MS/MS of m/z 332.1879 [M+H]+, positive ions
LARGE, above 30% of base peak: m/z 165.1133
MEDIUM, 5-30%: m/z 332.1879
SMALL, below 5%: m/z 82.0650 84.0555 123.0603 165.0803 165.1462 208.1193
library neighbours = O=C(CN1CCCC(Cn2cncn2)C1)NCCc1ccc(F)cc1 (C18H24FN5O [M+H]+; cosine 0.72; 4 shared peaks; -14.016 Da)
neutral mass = 331.1808
candidate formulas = C17H22FN5O (-0.6 ppm), C17H30FNS2 (+0.8 ppm), C16H29NO4S (-3.3 ppm); 13 CHNOPSFCl formulas within 5 ppm
formula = C17H22FN5O
precursor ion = C17H23FN5O+
smiles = Cc1nc(C2CCN(CC(=O)NCc3ccc(C)c(F)c3)C2)n[nH]1
instrument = Orbitrap ID-X
collision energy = 30% (normalized)
